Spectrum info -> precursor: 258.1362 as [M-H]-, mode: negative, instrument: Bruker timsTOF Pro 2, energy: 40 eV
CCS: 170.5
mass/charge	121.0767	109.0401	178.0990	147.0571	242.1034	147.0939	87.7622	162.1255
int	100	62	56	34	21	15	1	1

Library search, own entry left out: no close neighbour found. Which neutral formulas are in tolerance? C13H17N5O (+0.6 ppm), C13H25NS2 (+2.4 ppm), C8H17F4N5 (+5.7 ppm); 8 CHNOPSFCl formulas within 10 ppm. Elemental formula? C13H17N5O. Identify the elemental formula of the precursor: C13H16N5O-. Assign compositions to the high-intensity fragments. 242.1034 C12H12N5O-, 178.0990 C9H12N3O-, 147.0571 C8H7N2O-, 121.0767 C7H9N2-, 109.0401 C5H5N2O-. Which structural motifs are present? amide; imidazole. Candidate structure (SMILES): C1(C(=O)N(C)Cc2ncc[nH]2)CCCc2nccn21. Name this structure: N-[(1H-imidazol-2-yl)methyl]-N-methyl-5H,6H,7H,8H-imidazo[1,2-a]pyridine-5-carboxamide.
